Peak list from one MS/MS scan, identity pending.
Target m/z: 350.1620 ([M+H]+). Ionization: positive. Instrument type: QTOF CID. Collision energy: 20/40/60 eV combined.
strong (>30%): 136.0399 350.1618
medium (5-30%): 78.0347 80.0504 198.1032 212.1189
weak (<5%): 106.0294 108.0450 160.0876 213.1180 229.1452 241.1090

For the [M+H]+ case the neutral comes to 350.1620 - 1.0073 = 349.1547 Da.
Elemental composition C19H19N5O2 (+2.4 ppm, RDBE 13), picked from 55 formulas within 10 ppm.
Formulas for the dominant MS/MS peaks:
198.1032 C12H12N3+, loss of C7H8N2O2
136.0399 C7H6NO2+, loss of C12H14N4
108.0450 C6H6NO+, loss of C13H14N4O
80.0504 C5H6N+, loss of C14H14N4O2
78.0347 C5H4N+, loss of C14H16N4O2
Substructures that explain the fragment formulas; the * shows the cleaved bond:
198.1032 *CCCC(*)c1nc(-c2ccccc2)n[nH]1
136.0399 *C(=O)c1cccnc1OC
108.0450 *c1cccnc1OC
80.0504 *c1cccnc1*
Identification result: 2-methoxy-3-[2-(3-phenyl-1H-1,2,4-triazol-5-yl)pyrrolidine-1-carbonyl]pyridine (C19H19N5O2) with SMILES COc1ncccc1C(=O)N1CCCC1c1nc(-c2ccccc2)n[nH]1.
